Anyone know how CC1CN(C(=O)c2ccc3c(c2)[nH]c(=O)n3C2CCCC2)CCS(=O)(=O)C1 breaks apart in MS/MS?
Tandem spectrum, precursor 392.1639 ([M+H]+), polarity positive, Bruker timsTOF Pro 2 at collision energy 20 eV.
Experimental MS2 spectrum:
161.0357	7	C8H5N2O2+
229.0981	100	C13H13N2O2+
324.1015	5	C14H18N3O4S+
392.1640	57	C19H26N3O4S+
CCS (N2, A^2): 199.6
